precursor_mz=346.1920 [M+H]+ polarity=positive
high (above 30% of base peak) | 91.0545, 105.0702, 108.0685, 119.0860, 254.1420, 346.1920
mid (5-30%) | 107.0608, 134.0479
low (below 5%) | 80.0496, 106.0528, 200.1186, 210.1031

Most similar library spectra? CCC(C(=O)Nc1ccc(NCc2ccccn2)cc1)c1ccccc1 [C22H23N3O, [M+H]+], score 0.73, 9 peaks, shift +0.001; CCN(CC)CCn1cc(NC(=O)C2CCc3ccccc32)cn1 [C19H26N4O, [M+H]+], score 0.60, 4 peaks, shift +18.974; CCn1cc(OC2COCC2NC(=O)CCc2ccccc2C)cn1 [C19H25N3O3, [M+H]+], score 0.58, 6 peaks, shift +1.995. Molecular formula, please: C22H23N3O. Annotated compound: 2-methyl-2-phenyl-N-(4-{[(pyridin-2-yl)methyl]amino}phenyl)propanamide. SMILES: c1cccc(CNc2ccc(NC(=O)C(C)(C)c3ccccc3)cc2)n1. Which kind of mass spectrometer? Bruker timsTOF Pro 2. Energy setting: stepped 20/40/60 eV. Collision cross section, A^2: 197.4.
